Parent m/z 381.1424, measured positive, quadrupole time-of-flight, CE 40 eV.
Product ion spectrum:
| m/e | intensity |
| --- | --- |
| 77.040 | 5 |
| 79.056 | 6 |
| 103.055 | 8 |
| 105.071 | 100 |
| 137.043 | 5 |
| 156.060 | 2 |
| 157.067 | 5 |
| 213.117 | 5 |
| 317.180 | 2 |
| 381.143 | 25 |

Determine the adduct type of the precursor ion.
[M+H]+
Best-matching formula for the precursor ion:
C17H25N4O2S2+
Molecular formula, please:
C17H24N4O2S2
RDBE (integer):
8
Give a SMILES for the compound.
CCc1nsc(N2CCCN(S(=O)(=O)CCc3ccccc3)CC2)n1
